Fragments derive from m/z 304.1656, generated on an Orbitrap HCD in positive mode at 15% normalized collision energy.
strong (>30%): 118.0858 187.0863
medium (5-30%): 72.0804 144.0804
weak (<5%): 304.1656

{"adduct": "[M+H]+", "formula": "C16H21N3O3", "fragments": "187.0863 C11H11N2O+, 144.0804 C10H10N+, 118.0858 C5H12NO2+, 72.0804 C4H10N+", "rdbe": "8", "class": "Carboxylic acids and derivatives", "smiles": "CC(C)C(NC(=O)NCCc1c[nH]c2ccccc12)C(=O)O"}
